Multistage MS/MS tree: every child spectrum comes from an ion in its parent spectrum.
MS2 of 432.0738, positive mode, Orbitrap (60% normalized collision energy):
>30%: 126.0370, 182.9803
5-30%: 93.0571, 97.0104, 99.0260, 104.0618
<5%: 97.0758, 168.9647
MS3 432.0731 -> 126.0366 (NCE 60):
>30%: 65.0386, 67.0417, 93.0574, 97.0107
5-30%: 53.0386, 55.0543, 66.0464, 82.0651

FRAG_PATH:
C20H23BrN3OS+ -(C14H15BrN2O)-> C6H8NS+
1. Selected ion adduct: [M+H]+
2. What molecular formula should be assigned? C20H22BrN3OS
3. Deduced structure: Cc1cc(C)n(C(CNC(=O)CCc2ccccc2Br)c2cccs2)n1
